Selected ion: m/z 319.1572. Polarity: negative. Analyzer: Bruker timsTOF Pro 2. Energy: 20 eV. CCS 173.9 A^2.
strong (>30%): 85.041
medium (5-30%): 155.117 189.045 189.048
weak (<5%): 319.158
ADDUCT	[M-H]-
NEUTRAL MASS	320.1649
FORMULA	C16H21FN4O2
SMILES	n1oc(C(C)NC(=O)NC(C)C(C)C)nc1-c1ccc(F)cc1
NAME	1-{1-[3-(4-fluorophenyl)-1,2,4-oxadiazol-5-yl]ethyl}-3-(3-methylbutan-2-yl)urea
